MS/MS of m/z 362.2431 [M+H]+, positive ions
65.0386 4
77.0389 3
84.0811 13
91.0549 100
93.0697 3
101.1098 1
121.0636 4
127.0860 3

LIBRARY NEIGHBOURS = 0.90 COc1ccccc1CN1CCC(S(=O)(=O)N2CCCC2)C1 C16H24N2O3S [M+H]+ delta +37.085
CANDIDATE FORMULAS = C14H32N7O2P (+0.9 ppm), C20H31N3O3 (-2.0 ppm), C13H31N9OS (-3.9 ppm), C16H27N9O (+5.4 ppm); 20 CHNOPSFCl formulas within 10 ppm
FORMULA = C20H31N3O3
FRAGMENTS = 121.0636 C8H9O+, 93.0697 C7H9+, 91.0549 C7H7+, 84.0811 C5H10N+, 65.0386 C5H5+
DIAGNOSTIC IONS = 91.0549 = benzyl/tropylium, 84.0811 = tetrahydropyridinium (piperidine type), 77.0389 = phenyl
RDBE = 7
GROUPS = amide, methoxy, urea, benzene ring, piperidine
SMILES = CCC(CC)C(=O)N1CCC(NC(=O)NCc2ccccc2OC)CC1
NAME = 3-[1-(2-ethylbutanoyl)piperidin-4-yl]-1-[(2-methoxyphenyl)methyl]urea
INSTRUMENT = Bruker timsTOF Pro 2
COLLISION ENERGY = 60 eV
CCS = 187.2
